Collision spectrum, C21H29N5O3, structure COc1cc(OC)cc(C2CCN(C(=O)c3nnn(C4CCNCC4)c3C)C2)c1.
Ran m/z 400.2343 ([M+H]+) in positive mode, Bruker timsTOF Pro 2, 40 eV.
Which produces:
masses = np.array([220.134,206.118,191.107,189.091,179.107,165.103,137.108,136.077,108.082,84.082,84.045,82.066])
heights = np.array([223,547,689,300,173,291,199,999,285,596,240,595])
ann = ["","C12H16NO2+","C12H15O2+","C12H13O2+","C11H15O2+","","","","","C5H10N+","C4H6NO+","C5H8N+"]
CCS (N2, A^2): 198.6
